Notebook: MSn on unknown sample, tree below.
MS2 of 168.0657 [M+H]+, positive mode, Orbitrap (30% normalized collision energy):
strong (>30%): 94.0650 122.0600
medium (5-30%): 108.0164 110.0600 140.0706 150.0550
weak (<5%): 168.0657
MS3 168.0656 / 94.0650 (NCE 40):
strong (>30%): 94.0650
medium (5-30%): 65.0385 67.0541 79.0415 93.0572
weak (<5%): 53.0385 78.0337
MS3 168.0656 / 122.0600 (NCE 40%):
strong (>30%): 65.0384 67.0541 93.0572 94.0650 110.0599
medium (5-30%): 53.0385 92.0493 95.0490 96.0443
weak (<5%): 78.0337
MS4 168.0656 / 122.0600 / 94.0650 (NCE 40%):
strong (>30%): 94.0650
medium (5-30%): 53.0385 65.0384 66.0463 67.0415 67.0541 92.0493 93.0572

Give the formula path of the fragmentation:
C8H10NO3+, minus C2H2O3 gives C6H8N+
C8H10NO3+, minus CH2O2 gives C7H8NO+, minus CO gives C6H8N+
Q: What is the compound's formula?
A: C8H9NO3
Q: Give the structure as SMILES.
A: Cc1ccn(CC(=O)O)c(=O)c1
